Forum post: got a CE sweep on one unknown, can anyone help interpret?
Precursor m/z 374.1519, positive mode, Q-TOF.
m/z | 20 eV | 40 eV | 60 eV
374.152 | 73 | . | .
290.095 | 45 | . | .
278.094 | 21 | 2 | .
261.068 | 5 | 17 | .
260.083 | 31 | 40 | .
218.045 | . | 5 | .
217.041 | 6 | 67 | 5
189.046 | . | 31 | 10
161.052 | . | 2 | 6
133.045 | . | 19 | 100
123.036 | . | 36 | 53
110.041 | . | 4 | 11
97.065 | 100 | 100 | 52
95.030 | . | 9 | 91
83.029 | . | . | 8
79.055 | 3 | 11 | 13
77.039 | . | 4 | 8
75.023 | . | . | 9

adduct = [M+H]+
fragments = 290.095 C14H13FN3O3+, 278.094 C13H13FN3O3+, 261.068 C13H10FN2O3+, 260.083 C13H11FN3O2+, 217.041 C11H6FN2O2+, 189.046 C10H6FN2O+, 97.065 C6H9O+, 95.030 C6H4F+
formula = C19H20FN3O4
name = 6-{1,8-dioxa-4-azaspiro[5.5]undecane-4-carbonyl}-2-(2-fluorophenyl)-2,3-dihydropyridazin-3-one
smiles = O=C(c1ccc(=O)n(-c2ccccc2F)n1)N1CCOC2(CCCOC2)C1
